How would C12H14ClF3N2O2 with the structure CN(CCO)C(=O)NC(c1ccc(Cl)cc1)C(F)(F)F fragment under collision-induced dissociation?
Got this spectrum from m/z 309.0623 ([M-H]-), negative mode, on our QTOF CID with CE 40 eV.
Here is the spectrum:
strong (>30%): 213.988 [C9H3ClF2NO-]
medium (5-30%): 68.996 [CF3-] 111.001 135.997 168.001 [C8H4ClFN-] 178.012 221.050
weak (<5%): 166.008 194.990 209.999 234.020
CCS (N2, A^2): 173.9
